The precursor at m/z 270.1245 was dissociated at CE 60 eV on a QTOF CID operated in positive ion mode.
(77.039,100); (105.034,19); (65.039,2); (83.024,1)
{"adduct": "[M+H]+", "candidate_formulas": "C8H15N9S (+0.4 ppm), C10H18F3N3S (-0.5 ppm), C15H15N3O2 (+3.0 ppm), C10H16ClN7 (+6.1 ppm), C8H12FN9O (+8.7 ppm); 18 CHNOPSFCl formulas within 10 ppm", "formula": "C15H15N3O2", "precursor_ion": "C15H16N3O2+", "smiles": "Cc1noc(C23CC(CN2C(=O)c2ccccc2)C3)n1", "name": "2-benzoyl-1-(3-methyl-1,2,4-oxadiazol-5-yl)-2-azabicyclo[2.1.1]hexane"}
